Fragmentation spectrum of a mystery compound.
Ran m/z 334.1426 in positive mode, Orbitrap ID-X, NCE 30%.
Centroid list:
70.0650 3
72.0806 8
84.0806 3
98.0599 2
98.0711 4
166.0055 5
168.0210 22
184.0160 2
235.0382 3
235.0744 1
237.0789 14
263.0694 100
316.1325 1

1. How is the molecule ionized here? [M+H]+
2. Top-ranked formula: C16H20ClN5O
3. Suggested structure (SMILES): c1(CNc2ccc(Cl)cc2C(=O)N2CCCC2)ncnn1CC
